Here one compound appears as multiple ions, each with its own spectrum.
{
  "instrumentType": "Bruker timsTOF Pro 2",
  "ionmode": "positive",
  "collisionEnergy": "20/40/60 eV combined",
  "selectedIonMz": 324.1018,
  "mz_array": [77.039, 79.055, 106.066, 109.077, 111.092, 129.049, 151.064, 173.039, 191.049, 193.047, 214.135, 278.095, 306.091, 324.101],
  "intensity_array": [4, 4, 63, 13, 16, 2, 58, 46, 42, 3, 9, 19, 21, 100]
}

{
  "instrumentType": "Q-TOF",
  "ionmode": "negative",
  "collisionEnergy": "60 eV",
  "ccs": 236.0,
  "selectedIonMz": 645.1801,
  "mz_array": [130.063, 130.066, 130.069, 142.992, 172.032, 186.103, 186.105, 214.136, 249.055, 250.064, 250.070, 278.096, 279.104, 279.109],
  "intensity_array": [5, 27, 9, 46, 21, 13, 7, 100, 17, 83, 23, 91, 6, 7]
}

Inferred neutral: 323.0945 from 324.1018 as [M+H]+; 323.0937 from 645.1801 as [2M-H]-
Deduce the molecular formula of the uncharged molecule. C14H17N3O4S. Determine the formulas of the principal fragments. from the [M+H]+ precursor, 306.091 C14H16N3O3S+, 278.095 C13H16N3O2S+, 151.064 C8H9NO2+, 111.092 C6H11N2+, 106.066 C7H8N+. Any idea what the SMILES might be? CCn1cc(S(=O)(=O)Nc2cccc(CC(=O)O)c2)nc1C.
